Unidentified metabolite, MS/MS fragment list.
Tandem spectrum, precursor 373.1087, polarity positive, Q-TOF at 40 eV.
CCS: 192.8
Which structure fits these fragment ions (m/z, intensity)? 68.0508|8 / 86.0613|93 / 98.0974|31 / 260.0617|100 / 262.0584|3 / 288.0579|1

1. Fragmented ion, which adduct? [M+H]+
2. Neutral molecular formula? C17H22Cl2N2O3
3. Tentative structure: O=C(C1CC(O)CN1)N1CCC(COc2cc(Cl)cc(Cl)c2)CC1
